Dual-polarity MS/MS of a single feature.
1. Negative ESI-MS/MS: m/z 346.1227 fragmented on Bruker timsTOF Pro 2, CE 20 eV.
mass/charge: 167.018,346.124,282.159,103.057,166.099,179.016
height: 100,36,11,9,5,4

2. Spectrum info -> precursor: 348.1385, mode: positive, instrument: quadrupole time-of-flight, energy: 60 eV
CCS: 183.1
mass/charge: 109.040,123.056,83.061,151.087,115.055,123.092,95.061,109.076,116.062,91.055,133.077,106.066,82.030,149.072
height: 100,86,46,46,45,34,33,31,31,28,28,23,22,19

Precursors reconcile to 347.1300 from 346.1227 as [M-H]-; 347.1312 from 348.1385 as [M+H]+.
So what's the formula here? C17H21N3O3S
Annotated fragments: from the [M+H]+ precursor, 151.087 C8H11N2O+, 123.056 C6H7N2O+, 115.055 C9H7+, 109.040 C5H5N2O+, 83.061 C4H7N2+
Output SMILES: CC(C)c1nn(C)cc1C(=O)NCC1CS(=O)(=O)c2ccccc21
